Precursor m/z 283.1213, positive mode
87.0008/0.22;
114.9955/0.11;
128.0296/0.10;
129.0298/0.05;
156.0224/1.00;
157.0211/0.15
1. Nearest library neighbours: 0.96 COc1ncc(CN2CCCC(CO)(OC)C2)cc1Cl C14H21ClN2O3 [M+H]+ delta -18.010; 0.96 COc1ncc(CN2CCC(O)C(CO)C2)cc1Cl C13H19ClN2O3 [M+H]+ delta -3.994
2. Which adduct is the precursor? [M+H-CH3OH]+
3. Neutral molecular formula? C15H23ClN2O3
4. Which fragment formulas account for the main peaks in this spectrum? 156.0224 C7H7ClNO+
5. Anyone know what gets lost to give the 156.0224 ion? C7H13NO
6. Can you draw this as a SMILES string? COc1ncc(CN2CC(C)(CO)C(C)(CO)C2)cc1Cl
7. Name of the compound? [(3R,4S)-1-[(5-chloro-6-methoxypyridin-3-yl)methyl]-4-(hydroxymethyl)-3,4-dimethylpyrrolidin-3-yl]methanol
8. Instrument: Bruker timsTOF Pro 2
9. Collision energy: 40 eV
10. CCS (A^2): 167.1
